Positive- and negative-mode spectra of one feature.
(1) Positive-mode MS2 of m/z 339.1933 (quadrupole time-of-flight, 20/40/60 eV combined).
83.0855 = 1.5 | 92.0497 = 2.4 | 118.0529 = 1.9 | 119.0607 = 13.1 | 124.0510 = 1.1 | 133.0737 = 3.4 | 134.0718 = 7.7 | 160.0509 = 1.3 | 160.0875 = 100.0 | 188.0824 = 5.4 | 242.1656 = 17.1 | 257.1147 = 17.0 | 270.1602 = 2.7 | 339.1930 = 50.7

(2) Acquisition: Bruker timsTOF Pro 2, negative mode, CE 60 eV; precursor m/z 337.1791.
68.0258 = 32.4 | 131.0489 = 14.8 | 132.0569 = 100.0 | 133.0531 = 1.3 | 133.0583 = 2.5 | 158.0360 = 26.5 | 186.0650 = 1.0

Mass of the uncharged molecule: 338.1860 from 339.1933 as [M+H]+; 338.1864 from 337.1791 as [M-H]-.
1. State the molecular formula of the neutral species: C18H22N6O
2. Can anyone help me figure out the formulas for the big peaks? from the [M-H]- precursor, 158.0360 C8H4N3O-, 132.0569 C7H6N3-, 68.0258 C2H2N3-
3. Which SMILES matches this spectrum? CC(C(=O)Nc1nc2ccccc2n1C1CCCCC1)n1cncn1
